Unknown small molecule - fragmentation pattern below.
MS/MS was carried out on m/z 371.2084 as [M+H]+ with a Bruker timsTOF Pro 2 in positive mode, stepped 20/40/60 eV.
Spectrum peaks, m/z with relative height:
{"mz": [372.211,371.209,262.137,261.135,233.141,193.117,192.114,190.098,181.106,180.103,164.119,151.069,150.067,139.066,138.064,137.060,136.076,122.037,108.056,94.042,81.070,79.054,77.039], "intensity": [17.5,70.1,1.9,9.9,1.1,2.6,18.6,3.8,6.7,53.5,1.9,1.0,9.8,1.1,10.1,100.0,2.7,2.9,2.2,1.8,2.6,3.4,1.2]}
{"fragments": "192.114 C10H14N3O+; 180.103 C10H14NO2+; 137.060 C8H9O2+", "formula": "C20H26N4O3", "rdbe": "10", "smiles": "c1cc(C2CN(C(=O)c3oc(CC)cc3C)CCO2)nc(N2CCCC2)n1"}
